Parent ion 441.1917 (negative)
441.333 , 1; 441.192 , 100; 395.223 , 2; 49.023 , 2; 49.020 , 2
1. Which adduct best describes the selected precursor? [M-H]-
2. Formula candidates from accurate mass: C26H26N4O3 (-3.4 ppm), C18H35FN2O5S2 (+4.1 ppm), C15H31ClF4N4O4 (+4.5 ppm); 80 CHNOPSFCl formulas within 5 ppm
3. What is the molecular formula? C26H26N4O3
4. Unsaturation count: 16
5. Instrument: Orbitrap ID-X
6. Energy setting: 20% (normalized)
